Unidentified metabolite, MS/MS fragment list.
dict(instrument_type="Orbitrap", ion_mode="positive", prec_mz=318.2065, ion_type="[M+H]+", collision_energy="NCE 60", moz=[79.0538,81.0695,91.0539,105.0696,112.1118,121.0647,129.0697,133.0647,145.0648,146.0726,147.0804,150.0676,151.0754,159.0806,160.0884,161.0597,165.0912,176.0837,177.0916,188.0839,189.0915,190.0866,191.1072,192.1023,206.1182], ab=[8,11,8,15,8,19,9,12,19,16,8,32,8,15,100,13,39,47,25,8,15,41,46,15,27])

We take [M+H]+, so the intact neutral weighs 318.2065 - 1.0073 = 317.1992 Da.
How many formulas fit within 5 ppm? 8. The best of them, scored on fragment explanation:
C19H27NO3 +0.4 ppm, 100%
C9H25F2N7O3 +1.7 ppm, 26%
C12H27N7OS -1.8 ppm, 68%
C14H28ClN5O +3.1 ppm, 79%
C13H28N5O2P +3.7 ppm, 57%
Top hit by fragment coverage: C19H27NO3 [+0.4 ppm, RDBE 7]
Peak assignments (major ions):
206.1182 C12H16NO2+, loss of C7H12O
191.1072 C12H15O2+, loss of C7H13NO
190.0866 C11H12NO2+, loss of C8H16O
177.0916 C11H13O2+, loss of C8H15NO
176.0837 C11H12O2+, loss of C8H16NO
165.0912 C10H13O2+, loss of C9H15NO
160.0884 C11H12O+, loss of C8H16NO2
150.0676 C9H10O2+, loss of C10H18NO
145.0648 C10H9O+, loss of C9H19NO2
Compound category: Organoheterocyclic compounds > Tetrahydroisoquinolines
This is Tetrabenazine (C19H27NO3): COc1cc2c(cc1OC)C1CC(=O)C(CC(C)C)CN1CC2
